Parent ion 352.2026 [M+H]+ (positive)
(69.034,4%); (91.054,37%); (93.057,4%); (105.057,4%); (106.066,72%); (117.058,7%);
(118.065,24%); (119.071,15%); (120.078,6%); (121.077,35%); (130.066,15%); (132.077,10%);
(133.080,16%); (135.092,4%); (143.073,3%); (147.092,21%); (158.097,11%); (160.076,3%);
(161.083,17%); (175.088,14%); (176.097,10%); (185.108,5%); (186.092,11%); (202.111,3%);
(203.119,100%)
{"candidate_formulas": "C21H25N3O2 (+1.8 ppm), C20H30ClNO2 (-3.4 ppm), C13H30ClN7S (-5.3 ppm), C10H25N9O5 (-7.2 ppm); 33 CHNOPSFCl formulas within 10 ppm", "formula": "C21H25N3O2", "fragments": "203.119 C12H15N2O+, 106.066 C7H8N+, 91.054 C7H7+", "groups": "amide, lactam, aniline nitrogen, benzene ring", "name": "N-benzyl-N-methyl-2-{[4-(2-oxopyrrolidin-1-yl)phenyl]amino}propanamide", "smiles": "CC(Nc1ccc(N2CCCC2=O)cc1)C(=O)N(C)Cc1ccccc1", "instrument": "Bruker timsTOF Pro 2", "collision_energy": "60 eV", "ccs": "186.0"}
